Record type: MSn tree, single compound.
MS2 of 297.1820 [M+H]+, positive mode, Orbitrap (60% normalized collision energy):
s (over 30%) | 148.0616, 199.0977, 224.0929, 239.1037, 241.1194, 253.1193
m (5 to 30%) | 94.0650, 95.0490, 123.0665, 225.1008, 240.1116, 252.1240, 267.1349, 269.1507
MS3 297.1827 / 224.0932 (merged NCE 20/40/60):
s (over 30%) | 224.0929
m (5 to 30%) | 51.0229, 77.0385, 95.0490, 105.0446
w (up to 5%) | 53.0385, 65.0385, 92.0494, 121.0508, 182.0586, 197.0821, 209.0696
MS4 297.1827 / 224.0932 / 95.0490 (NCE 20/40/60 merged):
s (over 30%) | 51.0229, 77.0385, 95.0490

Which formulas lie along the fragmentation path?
C16H21N6+, minus C4H11N gives C12H10N5+
Q: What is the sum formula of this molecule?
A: C16H20N6
Q: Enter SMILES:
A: CCN(CC)c1nc(Nc2ccccc2)c2cnn(C)c2n1
Q: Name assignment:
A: N~6~,N~6~-diethyl-1-methyl-N~4~-phenyl-1H-pyrazolo(3,4-d)pyrimidine-4,6-diamine
